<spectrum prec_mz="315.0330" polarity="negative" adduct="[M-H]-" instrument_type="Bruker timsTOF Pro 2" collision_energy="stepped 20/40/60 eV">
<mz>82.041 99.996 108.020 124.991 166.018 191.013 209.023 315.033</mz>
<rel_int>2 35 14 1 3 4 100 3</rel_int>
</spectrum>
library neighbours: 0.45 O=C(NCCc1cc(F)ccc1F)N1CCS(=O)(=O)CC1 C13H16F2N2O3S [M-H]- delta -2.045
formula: C11H13ClN4O3S
fragments: 209.023 C8H6ClN4O-; 191.013 C8H4ClN4-; 108.020 C4H2N3O-; 99.996 C4H3ClN-
groups: amide, sulfone, pyrazole, aryl chloride
smiles: CS(=O)(=O)CCn1ccc(NC(=O)c2cc(Cl)c[nH]2)n1
